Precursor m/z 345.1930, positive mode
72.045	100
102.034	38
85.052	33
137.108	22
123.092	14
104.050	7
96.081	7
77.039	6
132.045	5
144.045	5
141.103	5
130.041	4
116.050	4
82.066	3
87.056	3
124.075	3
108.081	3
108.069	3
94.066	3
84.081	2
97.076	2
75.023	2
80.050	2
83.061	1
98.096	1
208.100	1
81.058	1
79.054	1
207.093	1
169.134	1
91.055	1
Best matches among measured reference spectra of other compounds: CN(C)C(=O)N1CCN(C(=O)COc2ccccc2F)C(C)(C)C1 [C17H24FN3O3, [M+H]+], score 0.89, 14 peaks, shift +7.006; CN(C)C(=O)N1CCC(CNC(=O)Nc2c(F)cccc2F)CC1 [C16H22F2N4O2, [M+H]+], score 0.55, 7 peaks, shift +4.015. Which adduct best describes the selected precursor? [M+H]+. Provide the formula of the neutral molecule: C18H24N4O3. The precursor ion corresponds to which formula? C18H25N4O3+. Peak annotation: 137.108 C8H13N2+; 102.034 C7H4N+; 72.045 C3H6NO+. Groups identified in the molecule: amide, nitrile, urea, benzene ring, piperazine. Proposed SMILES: CN(C)C(=O)N1CCN(C(=O)COc2ccc(C#N)cc2)C(C)(C)C1. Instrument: Bruker timsTOF Pro 2. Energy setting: 60 eV. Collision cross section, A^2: 177.9.
